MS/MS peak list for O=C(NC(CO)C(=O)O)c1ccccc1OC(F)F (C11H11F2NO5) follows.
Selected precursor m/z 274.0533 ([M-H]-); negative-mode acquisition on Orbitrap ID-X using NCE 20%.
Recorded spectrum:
132.0444 ; intensité 152
150.0548 ; intensité 316
162.0547 ; intensité 999
176.0339 ; intensité 73
180.0652 ; intensité 108
194.0443 ; intensité 578
200.0513 ; intensité 46
212.0512 ; intensité 78
224.0547 ; intensité 71
226.0304 ; intensité 92
244.0408 ; intensité 564
274.0512 ; intensité 326
